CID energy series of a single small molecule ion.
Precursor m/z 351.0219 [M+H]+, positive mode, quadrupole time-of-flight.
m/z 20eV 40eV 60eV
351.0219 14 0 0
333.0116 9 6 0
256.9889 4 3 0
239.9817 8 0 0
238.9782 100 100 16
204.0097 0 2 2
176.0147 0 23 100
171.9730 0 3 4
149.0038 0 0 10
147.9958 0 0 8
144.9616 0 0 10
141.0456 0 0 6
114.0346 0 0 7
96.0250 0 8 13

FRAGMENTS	238.9782 C10H5Cl2N2O+, 96.0250 C5H3FN+
FORMULA	C15H9Cl2FN4O
SMILES	O=C(Nc1cccc(F)n1)c1ccn(-c2ccc(Cl)cc2Cl)n1
